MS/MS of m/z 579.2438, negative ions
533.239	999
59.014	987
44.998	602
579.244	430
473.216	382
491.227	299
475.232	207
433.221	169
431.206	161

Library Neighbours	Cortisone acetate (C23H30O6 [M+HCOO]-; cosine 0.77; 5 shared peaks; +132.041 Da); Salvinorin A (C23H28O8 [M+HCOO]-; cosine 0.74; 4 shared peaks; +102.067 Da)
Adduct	[M+HCOO]-
Formula	C28H38O10
Precursor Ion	C29H39O12-
Neutral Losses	CH2O2 (formic acid from the adduct) to 533.239
Smiles	C=C1CC2C3(C)C(OC(C)=O)CC(=O)OC(C)(C)C3C(O)C(OC(C)=O)C2(C)C2C(=O)OC(C)C(=O)C12C
Instrument	Orbitrap ID-X
Collision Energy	NCE 15%
